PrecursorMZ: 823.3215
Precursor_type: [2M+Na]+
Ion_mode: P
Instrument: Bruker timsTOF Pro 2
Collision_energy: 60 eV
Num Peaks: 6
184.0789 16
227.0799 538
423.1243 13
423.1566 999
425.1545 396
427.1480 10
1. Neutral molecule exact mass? 400.1666
2. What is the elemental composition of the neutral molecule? C21H25ClN4O2
